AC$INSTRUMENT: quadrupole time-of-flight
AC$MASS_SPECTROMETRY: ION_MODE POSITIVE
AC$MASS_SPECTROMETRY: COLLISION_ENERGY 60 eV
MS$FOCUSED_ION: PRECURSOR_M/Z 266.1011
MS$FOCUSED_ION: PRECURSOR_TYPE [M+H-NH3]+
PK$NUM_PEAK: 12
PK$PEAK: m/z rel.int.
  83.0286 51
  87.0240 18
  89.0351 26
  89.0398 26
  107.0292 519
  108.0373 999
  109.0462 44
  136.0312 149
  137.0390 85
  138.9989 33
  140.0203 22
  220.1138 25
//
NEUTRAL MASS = 282.1202
PRECURSOR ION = C14H17FNOS+
FRAGMENTS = 109.0462 C7H6F+, 108.0373 C7H5F+, 107.0292 C7H4F+
DIAGNOSTIC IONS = 109.0462 = fluorobenzyl
FORMULA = C14H19FN2OS
RDBE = 6
GROUPS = amide; primary amine; thioether; benzene ring; piperidine; aryl fluoride
SMILES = CSCc1cc(C(=O)N2CCCC(N)C2)ccc1F
